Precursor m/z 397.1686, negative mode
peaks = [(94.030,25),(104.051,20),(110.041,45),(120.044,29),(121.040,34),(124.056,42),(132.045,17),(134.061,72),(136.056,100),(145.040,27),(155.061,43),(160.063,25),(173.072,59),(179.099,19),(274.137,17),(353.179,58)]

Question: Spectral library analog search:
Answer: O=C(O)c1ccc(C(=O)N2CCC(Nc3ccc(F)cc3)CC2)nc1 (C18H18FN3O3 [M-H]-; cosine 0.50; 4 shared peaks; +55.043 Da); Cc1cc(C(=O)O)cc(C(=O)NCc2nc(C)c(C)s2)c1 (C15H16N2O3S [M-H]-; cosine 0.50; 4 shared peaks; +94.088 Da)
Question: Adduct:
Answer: [M-H]-
Question: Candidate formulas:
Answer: C23H27ClN2O2 (-0.6 ppm), C21H23FN4O3 (+1.1 ppm), C18H27ClF4N2O (+2.7 ppm), C19H28FN2O4P (-3.0 ppm); 102 CHNOPSFCl formulas within 10 ppm
Question: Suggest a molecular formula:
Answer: C21H23FN4O3
Question: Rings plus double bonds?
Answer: 12
Question: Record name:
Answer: 6-[(1-{[4-(4-fluorophenyl)piperazin-1-yl]methyl}cyclopropyl)carbamoyl]pyridine-3-carboxylic acid
Question: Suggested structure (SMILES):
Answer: c1(C(=O)O)ccc(C(=O)NC2(CN3CCN(c4ccc(F)cc4)CC3)CC2)nc1
Question: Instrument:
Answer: Bruker timsTOF Pro 2
Question: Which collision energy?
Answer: 40 eV
Question: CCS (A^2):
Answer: 204.8
